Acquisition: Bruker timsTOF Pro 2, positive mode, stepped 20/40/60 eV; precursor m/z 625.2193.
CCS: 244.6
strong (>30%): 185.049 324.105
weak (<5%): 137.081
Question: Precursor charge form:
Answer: [2M+Na]+
Question: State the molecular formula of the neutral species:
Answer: C14H20FNO3S
Question: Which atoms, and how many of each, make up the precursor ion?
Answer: C28H40F2N2NaO6S2+
Question: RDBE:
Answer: 5
